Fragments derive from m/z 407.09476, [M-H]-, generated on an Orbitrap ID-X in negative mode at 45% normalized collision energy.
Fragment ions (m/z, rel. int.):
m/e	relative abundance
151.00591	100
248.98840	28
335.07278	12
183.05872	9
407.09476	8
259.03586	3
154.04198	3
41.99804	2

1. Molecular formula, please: C18H21ClN4O3S
2. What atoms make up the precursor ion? C18H20ClN4O3S-
3. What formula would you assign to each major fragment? 335.07278 C15H16ClN4OS-; 248.98840 C11H6ClN2OS-
4. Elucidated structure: CCOC(=O)N1CCN(C(=O)Cc2csc(Nc3cccc(Cl)c3)n2)CC1
